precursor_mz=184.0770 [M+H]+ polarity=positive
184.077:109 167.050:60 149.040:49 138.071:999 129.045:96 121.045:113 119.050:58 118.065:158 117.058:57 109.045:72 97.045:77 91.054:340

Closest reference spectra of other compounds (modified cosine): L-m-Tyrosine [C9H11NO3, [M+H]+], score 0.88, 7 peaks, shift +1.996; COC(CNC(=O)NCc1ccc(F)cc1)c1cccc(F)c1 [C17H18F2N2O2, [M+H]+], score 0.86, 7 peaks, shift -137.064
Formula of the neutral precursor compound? C9H10FNO2
SMILES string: NC(Cc1ccc(F)cc1)C(=O)O
What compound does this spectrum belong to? p-FLUOROPHENYLALANINE
Instrument: Orbitrap ID-X
Which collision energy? NCE 15/20/60 merged
